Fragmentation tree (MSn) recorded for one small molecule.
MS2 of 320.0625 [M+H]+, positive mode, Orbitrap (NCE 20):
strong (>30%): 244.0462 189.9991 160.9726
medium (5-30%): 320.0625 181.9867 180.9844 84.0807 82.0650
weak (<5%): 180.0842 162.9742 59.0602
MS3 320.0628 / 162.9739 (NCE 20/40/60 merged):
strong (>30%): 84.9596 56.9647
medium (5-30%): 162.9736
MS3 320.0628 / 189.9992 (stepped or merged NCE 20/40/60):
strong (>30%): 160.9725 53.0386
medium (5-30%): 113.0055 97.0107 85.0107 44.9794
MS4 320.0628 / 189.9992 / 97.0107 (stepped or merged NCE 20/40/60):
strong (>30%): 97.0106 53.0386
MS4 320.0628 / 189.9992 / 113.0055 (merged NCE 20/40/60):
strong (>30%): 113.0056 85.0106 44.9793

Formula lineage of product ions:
C12H18NO5S2+, minus C6H10O3 gives C6H8NO2S2+, minus CH3NO2S gives C5H5S+
formula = C12H17NO5S2
smiles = Cc1ccsc1S(=O)(=O)N1CCC(OCC(=O)O)CC1
